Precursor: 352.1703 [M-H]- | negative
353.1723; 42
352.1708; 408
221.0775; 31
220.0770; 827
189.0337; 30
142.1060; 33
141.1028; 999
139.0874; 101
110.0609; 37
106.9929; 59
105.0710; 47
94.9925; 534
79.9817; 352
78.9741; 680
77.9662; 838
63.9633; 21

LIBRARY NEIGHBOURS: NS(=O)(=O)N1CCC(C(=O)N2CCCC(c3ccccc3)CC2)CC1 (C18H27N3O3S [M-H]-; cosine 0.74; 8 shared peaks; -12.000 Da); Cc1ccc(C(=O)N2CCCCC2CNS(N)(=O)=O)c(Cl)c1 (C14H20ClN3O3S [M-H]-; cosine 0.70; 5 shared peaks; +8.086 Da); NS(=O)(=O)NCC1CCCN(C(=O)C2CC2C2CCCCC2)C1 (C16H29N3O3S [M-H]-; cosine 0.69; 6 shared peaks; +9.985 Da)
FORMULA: C17H27N3O3S
SMILES: Cc1ccccc1CC(C)N(C)C(=O)C1CCN(S(N)(=O)=O)CC1
INSTRUMENT: Bruker timsTOF Pro 2
COLLISION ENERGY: 40 eV
CCS: 185.7
